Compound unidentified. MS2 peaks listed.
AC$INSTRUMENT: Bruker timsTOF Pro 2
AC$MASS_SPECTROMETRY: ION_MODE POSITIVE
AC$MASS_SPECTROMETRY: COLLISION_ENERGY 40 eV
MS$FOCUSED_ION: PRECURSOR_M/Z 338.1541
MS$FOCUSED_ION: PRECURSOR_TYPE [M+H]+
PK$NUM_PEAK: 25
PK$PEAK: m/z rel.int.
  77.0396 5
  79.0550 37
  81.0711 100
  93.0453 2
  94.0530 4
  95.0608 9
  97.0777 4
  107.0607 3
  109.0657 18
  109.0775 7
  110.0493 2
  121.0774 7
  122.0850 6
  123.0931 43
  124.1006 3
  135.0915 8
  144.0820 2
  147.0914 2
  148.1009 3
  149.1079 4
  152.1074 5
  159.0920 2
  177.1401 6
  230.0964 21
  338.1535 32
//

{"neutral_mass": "337.1460", "precursor_ion": "C16H24N3O3S+", "formula": "C16H23N3O3S", "smiles": "CCn1cc(C2CS(=O)(=O)CCN2C(=O)C2CC2C2CC2)cn1"}
